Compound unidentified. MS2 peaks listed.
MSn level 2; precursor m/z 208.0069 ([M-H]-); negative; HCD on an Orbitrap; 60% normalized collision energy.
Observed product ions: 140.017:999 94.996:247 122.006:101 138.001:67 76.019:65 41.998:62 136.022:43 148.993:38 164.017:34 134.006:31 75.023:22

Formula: C9H7NO3S
Groups: carboxylic acid; lactam; thioether; benzene ring
Smiles: O=C1CSc2cc(C(=O)O)ccc2N1
Name: 3-oxo-3,4-dihydro-2H-1,4-benzothiazine-7-carboxylic acid
